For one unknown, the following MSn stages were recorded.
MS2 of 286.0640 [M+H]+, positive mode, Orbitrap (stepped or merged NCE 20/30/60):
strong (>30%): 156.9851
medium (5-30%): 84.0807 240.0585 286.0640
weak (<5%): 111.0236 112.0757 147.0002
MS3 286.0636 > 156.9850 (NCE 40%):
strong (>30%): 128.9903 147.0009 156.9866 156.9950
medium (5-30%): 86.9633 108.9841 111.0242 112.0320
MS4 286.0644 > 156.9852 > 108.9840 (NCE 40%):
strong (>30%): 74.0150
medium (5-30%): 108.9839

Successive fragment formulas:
C13H14ClFNO3+ -(C6H11NO2)-> C7H3ClFO+ -(CHFO)-> C6H2Cl+
1. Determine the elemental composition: C13H13ClFNO3
2. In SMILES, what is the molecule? CC1(C(=O)O)CCN(C(=O)c2ccc(Cl)cc2F)C1
